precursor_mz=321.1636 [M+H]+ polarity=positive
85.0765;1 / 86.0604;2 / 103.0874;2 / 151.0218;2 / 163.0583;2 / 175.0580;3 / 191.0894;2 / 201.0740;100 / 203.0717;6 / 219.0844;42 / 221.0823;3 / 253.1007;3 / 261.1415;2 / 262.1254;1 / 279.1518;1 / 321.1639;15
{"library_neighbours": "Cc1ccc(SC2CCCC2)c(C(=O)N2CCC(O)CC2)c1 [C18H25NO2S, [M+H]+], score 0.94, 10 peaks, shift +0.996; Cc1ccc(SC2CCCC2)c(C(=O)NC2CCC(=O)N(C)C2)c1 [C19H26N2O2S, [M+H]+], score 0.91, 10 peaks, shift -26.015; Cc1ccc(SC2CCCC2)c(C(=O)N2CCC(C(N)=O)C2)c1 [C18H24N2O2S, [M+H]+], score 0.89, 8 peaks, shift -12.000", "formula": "C17H24N2O2S", "fragments": "219.0844 C13H15OS+; 201.0740 C13H13S+; 175.0580 C11H11S+", "smiles": "CC(=O)NCCNC(=O)c1cc(C)ccc1SC1CCCC1", "name": "N-(2-{[2-(cyclopentylsulfanyl)-5-methylphenyl]formamido}ethyl)acetamide", "instrument": "Bruker timsTOF Pro 2", "collision_energy": "20 eV", "ccs": "177.3"}
